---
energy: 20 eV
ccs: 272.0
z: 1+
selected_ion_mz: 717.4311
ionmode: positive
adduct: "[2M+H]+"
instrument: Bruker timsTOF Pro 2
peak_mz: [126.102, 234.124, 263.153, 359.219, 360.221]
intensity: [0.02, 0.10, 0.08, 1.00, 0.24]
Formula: C18H26N6O2
Smiles: CCN1C(=O)CC(C(=O)N(C)CCn2cccn2)C1c1cnn(C)c1C
